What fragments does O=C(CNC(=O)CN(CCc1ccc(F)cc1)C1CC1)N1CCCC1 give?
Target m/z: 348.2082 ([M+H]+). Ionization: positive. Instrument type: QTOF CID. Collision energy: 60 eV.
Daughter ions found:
103.054 100
123.061 83
77.038 24
70.065 9
72.081 5
97.045 3
102.046 2
